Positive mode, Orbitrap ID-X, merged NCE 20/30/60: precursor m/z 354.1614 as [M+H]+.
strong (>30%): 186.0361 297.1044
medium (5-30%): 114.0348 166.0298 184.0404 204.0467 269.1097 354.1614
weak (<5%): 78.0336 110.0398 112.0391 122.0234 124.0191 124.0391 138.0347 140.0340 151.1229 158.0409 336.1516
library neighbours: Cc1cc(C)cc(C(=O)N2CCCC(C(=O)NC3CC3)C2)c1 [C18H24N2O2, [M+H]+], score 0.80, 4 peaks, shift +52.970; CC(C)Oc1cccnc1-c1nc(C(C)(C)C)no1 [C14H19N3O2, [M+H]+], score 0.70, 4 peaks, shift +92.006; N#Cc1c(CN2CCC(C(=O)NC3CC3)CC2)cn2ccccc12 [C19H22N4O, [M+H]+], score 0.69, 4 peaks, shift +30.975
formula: C17H21F2N3O3
groups: amide, pyridine, piperidine
smiles: O=C(NC1CC1)C1CCCN(C(=O)c2cccnc2OCC(F)F)C1
